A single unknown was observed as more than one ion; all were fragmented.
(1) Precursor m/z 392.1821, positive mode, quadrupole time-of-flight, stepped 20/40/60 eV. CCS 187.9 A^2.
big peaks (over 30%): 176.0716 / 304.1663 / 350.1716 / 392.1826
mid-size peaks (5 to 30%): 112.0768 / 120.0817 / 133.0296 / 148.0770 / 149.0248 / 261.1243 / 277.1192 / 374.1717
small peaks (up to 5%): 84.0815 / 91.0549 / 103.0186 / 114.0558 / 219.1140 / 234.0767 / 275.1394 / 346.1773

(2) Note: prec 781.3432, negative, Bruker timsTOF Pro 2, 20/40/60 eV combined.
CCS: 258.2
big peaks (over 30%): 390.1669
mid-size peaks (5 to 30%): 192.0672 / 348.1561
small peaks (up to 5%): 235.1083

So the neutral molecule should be 391.1748 from 392.1821 as [M+H]+; 391.1752 from 781.3432 as [2M-H]-.
FORMULA: C19H25N3O6
FRAGMENTS: from the [2M-H]- precursor, 390.1669 C19H24N3O6-; 348.1561 C17H22N3O5-; 192.0672 C10H10NO3-
SMILES: CC(=O)N(CC(=O)O)CC1CN(C(=O)c2cccc(C(=O)N(C)C)c2)CCO1
